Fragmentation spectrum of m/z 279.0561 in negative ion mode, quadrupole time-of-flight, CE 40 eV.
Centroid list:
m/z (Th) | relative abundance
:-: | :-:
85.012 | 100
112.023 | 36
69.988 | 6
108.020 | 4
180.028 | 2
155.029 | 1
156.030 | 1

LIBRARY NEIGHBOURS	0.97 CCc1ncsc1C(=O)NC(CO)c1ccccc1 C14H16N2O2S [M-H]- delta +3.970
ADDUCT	[M-H]-
CANDIDATE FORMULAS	C11H12N4O3S (+1.3 ppm), C13H13ClF4 (-2.9 ppm), C5H15Cl2FN6O2 (+5.8 ppm); 44 CHNOPSFCl formulas within 10 ppm
FORMULA	C11H12N4O3S
PRECURSOR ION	C11H11N4O3S-
FRAGMENTS	112.023 C5H6NS-; 108.020 C4H2N3O-
SMILES	C(C(=O)O)n1ccc(NC(=O)c2scnc2CC)n1
